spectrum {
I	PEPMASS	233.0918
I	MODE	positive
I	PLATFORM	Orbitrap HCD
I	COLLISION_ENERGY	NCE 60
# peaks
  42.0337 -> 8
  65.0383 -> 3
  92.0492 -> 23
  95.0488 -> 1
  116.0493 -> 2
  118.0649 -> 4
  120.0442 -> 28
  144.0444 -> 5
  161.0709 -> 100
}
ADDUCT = [M+H]+
PRECURSOR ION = C12H13N2O3+
FORMULA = C12H12N2O3
RDBE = 8
GROUPS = carboxylic acid; benzene ring; pyrimidine
SMILES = Cc1nc2ccccc2c(=O)n1C(C)C(=O)O
